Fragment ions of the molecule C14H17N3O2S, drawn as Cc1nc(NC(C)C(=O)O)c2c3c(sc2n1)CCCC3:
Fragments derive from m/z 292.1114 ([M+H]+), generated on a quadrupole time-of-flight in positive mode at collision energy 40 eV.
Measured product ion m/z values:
| m/z | rel. int. |
|---|---|
| 177.0483 | 7 |
| 178.0600 | 5 |
| 203.0630 | 5 |
| 204.0488 | 5 |
| 205.0799 | 9 |
| 218.0753 | 10 |
| 219.0957 | 9 |
| 220.0894 | 9 |
| 221.0786 | 8 |
| 246.1068 | 100 |
| 248.1084 | 9 |
| 292.1118 | 7 |
